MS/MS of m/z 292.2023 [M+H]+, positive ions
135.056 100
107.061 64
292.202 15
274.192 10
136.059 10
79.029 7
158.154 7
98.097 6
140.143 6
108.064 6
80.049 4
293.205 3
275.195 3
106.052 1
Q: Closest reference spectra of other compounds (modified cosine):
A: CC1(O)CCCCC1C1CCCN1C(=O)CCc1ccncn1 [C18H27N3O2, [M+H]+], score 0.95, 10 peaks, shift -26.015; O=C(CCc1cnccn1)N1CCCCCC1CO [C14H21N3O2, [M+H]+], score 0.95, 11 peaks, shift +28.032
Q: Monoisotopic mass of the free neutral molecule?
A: 291.1947
Q: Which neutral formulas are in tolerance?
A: C9H25N9S (-1.2 ppm), C16H25N3O2 (+1.2 ppm), C13H26FN3O3 (-2.7 ppm), C15H30ClNO2 (-5.1 ppm), C9H22FN9O (+6.5 ppm); 8 CHNOPSFCl formulas within 10 ppm
Q: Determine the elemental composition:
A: C16H25N3O2
Q: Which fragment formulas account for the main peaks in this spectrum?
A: 274.192 C16H24N3O+; 158.154 C9H20NO+; 135.056 C7H7N2O+; 107.061 C6H7N2+; 79.029 C4H3N2+
Q: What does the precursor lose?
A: H2O (water) to 274.192
Q: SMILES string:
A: CC(O)CC1CCCCCN1C(=O)CCc1cnccn1
Q: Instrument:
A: Bruker timsTOF Pro 2
Q: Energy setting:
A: 20/40/60 eV combined
Q: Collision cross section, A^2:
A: 169.2
